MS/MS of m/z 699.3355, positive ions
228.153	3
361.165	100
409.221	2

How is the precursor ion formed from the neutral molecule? [2M+Na]+
Which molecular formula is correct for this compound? C19H22N4O2
Ion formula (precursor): C38H44N8NaO4+
MS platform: Bruker timsTOF Pro 2
Which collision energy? 20/40/60 eV combined
Collision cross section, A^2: 255.9
